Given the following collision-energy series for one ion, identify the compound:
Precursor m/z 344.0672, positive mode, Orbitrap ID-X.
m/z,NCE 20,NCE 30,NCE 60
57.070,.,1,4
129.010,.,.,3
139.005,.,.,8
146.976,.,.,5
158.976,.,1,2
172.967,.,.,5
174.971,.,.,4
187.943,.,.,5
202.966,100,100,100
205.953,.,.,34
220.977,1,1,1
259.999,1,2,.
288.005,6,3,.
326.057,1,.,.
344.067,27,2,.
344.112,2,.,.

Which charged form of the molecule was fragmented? [M+H]+
Which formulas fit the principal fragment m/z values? 202.966 C8H5Cl2O2+
Provide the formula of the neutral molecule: C13H15Cl2N5O2
Elucidated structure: c1(NC(=O)c2cc(Cl)cc(Cl)c2OC)nnn(CCCC)n1
